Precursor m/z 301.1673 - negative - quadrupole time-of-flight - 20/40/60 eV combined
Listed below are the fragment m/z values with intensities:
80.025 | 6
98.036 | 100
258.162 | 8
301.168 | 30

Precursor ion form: [M-H]-. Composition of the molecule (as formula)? C16H22N4O2. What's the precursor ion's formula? C16H21N4O2-. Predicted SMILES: C(C)(C)(C)C(Cc1ccccc1)NC(=O)Cn1cn[nH]c1=O.
